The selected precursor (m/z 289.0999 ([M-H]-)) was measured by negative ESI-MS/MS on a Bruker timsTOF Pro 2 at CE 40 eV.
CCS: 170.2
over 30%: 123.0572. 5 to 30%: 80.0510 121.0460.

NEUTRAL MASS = 290.1067
CANDIDATE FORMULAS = C15H15FN2O3 (+1.7 ppm), C10H16ClFN6O (+4.7 ppm), C15H18ClF3 (+7.8 ppm), C11H21ClF2O4 (-8.5 ppm); 41 CHNOPSFCl formulas within 10 ppm
FORMULA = C15H15FN2O3
PRECURSOR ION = C15H14FN2O3-
SMILES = Cn1cccc1C(=O)NC(CC(=O)O)c1ccc(F)cc1
